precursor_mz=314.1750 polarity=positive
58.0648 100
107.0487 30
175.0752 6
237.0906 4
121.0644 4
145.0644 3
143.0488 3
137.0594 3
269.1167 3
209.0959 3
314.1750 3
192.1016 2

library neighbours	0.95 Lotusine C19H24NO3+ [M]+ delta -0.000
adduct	[M]+
formula	C19H24NO3+
fragments	237.0906 C16H13O2+; 175.0752 C11H11O2+; 121.0644 C8H9O+; 107.0487 C7H7O+; 58.0648 C3H8N+
class	Organoheterocyclic compounds > Isoquinolines and derivatives
np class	Alkaloids / Tyrosine alkaloids
smiles	c1cc(CC2c3cc(O)c(OC)cc3CC[N+]2(C)C)ccc1O
name	Magnocurarine
reported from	Lindera megaphylla, Lindera angustifolia
instrument	Orbitrap ID-X
collision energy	NCE 45
